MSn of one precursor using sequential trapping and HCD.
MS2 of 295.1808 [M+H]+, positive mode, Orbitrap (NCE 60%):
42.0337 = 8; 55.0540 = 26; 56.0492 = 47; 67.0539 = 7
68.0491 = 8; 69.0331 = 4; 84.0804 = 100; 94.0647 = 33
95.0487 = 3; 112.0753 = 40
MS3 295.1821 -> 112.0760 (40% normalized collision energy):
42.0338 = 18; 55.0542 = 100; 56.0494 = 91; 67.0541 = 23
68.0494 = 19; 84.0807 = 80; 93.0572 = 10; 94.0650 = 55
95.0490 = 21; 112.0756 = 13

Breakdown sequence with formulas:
C19H23N2O+ -(C13H13N)-> C6H10NO+
FORMULA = C19H22N2O
SMILES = O=C(Nc1ccccc1Cc1ccccc1)C1CCNCC1
